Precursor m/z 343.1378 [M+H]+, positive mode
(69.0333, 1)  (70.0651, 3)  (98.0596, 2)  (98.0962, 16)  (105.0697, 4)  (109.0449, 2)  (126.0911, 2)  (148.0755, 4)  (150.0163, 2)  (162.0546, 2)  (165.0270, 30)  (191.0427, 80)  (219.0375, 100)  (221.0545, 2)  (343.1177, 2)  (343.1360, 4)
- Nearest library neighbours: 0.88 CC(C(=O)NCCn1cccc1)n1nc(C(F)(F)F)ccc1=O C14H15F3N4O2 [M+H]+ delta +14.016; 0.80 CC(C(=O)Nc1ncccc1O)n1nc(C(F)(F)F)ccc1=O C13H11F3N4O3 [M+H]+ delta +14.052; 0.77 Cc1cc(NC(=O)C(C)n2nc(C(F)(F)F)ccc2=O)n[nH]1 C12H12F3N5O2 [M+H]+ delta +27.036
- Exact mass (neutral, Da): 342.1304
- Neutral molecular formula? C15H17F3N4O2
- Major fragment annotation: 219.0375 C8H6F3N2O2+; 191.0427 C7H6F3N2O+; 165.0270 C5H4F3N2O+; 148.0755 C9H10NO+; 98.0962 C6H12N+
- Substructures: amide, nitrile, trifluoromethyl
- Suggested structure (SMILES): C(C)(C(=O)NC1(C#N)CCCCC1)n1nc(C(F)(F)F)ccc1=O
- Which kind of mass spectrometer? Orbitrap ID-X
- Which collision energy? merged NCE 15/20/60
